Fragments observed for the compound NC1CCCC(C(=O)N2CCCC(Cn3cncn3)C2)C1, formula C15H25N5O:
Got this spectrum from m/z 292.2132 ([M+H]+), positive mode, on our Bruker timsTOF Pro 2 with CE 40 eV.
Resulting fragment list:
m/z;Height [%]
77.039;3
79.055;13
81.071;67
83.086;8
98.097;89
109.065;3
126.092;20
167.130;100
193.109;8
206.155;3
275.188;8
Collision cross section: 165.7
